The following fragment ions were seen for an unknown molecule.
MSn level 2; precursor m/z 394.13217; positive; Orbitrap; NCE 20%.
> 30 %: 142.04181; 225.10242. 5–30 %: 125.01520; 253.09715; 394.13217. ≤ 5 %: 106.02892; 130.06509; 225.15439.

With [M+H]+ as the ion type, we get M = 394.13217 - 1.0073 = 393.1249.
Neutral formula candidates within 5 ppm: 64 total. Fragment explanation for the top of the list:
C17H17F2N5O4 +0.1 ppm, 100%
C15H20ClN9S -0.5 ppm, 100%
C22H20ClN3O2 +1.2 ppm, 100%
C21H20N3O3P +1.7 ppm, 100%
Fragments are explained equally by C22H20ClN3O2 and C17H17F2N5O4; identified formula C22H20ClN3O2 (+1.2 ppm, RDBE 14).
Consistent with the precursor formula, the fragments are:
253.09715 C15H13N2O2+, loss of C7H8ClN
225.10242 C14H13N2O+, loss of C8H8ClNO
142.04181 C7H9ClN+, loss of C15H12N2O2
125.01520 C7H6Cl+, loss of C15H15N3O2; chlorobenzyl
106.02892 C6H4NO+, loss of C16H17ClN2O
Explained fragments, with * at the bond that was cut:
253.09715 *C(=O)C(Cc1ccccc1)NC(=O)c1cccnc1
225.10242 *C(Cc1ccccc1)NC(=O)c1cccnc1
142.04181 *NCc1ccccc1Cl
125.01520 *Cc1ccccc1Cl
Compound: O=C(NC(Cc1ccccc1)C(=O)NCc1ccccc1Cl)c1cccnc1; Formula: C22H20ClN3O2
